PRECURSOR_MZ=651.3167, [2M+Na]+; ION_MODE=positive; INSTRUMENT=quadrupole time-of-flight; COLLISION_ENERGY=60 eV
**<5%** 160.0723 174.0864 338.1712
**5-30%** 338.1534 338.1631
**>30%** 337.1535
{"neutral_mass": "314.1630", "formula": "C18H22N2O3", "smiles": "COc1cc(C)ccc1CNC(=O)NC(CO)c1ccccc1"}
